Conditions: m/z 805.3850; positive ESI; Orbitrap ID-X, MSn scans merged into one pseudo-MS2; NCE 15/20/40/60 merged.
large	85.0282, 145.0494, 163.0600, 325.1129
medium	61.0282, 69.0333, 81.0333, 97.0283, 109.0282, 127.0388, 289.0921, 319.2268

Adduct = [M+H]+
Neutral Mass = 804.3780
Precursor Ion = C38H61O18+
Formula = C38H60O18
Smiles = C12(OC3OC(CO)C(O)C(OC4OC(CO)C(O)C(O)C4O)C3OC3OC(CO)C(O)C(O)C3O)CCC3C(CCC4C(C)(C(=O)O)CCCC34C)(CC1=C)C2
Name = Rebaudioside B
